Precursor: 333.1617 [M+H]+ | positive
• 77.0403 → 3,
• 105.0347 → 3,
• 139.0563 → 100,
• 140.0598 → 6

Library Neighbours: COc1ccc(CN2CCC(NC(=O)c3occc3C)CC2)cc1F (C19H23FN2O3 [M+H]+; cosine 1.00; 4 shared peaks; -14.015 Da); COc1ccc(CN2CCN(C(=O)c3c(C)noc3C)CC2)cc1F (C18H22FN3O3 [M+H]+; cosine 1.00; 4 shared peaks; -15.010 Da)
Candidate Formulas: C18H21FN2O3 (+2.4 ppm), C13H27F3N2S2 (-7.1 ppm), C13H24N4O4S (+7.8 ppm); 54 CHNOPSFCl formulas within 10 ppm
Formula: C18H21FN2O3
Precursor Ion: C18H22FN2O3+
Name: 1-[(3-fluoro-4-methoxyphenyl)methyl]-4-(3-methylfuran-2-carbonyl)piperazine
Smiles: COc1ccc(CN2CCN(C(=O)c3occc3C)CC2)cc1F
Instrument: Bruker timsTOF Pro 2
Collision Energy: 40 eV
Ccs: 184.6
